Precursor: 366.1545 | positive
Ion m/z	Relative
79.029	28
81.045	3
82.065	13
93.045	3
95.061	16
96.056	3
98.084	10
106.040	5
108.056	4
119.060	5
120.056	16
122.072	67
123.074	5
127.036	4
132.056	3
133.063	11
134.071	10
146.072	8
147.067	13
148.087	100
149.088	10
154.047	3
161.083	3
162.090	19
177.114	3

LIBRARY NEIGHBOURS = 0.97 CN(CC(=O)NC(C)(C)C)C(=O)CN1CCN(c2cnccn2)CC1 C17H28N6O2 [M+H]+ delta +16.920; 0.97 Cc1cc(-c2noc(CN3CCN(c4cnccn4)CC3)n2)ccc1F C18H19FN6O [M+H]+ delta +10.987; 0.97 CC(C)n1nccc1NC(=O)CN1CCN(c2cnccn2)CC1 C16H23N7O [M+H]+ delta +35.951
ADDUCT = [M+H]+
CANDIDATE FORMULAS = C12H24N5O6P (+2.2 ppm), C17H18F3N5O (+2.4 ppm), C22H23NO2S (+6.2 ppm), C14H28ClF3NO2P (-7.1 ppm); 70 CHNOPSFCl formulas within 10 ppm
FORMULA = C17H18F3N5O
PRECURSOR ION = C17H19F3N5O+
FRAGMENTS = 148.087 C8H10N3+; 122.072 C6H8N3+; 79.029 C4H3N2+
GROUPS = amide; tertiary amine; benzene ring; piperazine; trifluoromethyl
SMILES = O=C(CN1CCN(c2cnccn2)CC1)Nc1ccccc1C(F)(F)F
INSTRUMENT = Bruker timsTOF Pro 2
COLLISION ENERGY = 60 eV
CCS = 186.4
